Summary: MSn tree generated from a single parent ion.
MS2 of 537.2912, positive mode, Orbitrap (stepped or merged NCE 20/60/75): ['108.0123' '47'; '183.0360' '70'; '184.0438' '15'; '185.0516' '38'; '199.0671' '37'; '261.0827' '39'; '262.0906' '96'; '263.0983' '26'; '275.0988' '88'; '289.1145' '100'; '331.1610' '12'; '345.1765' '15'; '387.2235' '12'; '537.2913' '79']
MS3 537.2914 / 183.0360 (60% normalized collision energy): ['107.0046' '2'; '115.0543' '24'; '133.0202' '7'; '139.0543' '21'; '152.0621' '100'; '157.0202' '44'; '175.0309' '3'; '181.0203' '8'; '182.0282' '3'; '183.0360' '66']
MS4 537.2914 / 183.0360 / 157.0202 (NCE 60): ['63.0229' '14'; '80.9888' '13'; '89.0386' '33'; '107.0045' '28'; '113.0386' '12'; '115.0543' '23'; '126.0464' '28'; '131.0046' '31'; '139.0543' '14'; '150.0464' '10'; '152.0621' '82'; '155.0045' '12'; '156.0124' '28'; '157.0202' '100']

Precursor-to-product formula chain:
C36H42O2P+, minus C24H34O2 gives C12H8P+, minus C2H2 gives C10H6P+
{"adduct": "[M]+", "formula": "C36H42O2P+", "name": "SKQ-1 ion", "smiles": "CC1=C(C)C(=O)C(CCCCCCCCCC[P+](c2ccccc2)(c2ccccc2)c2ccccc2)=CC1=O"}
